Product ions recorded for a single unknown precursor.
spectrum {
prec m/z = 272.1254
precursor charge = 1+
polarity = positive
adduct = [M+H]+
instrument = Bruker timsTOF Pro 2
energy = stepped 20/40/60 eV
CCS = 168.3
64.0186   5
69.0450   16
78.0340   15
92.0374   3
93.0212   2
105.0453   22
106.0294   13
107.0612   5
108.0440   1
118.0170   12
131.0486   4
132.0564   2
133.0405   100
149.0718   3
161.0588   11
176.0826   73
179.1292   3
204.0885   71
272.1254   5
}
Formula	C12H13N7O
Smiles	Cn1nnc2cc(C(=O)NCCn3ccnc3)cnc21
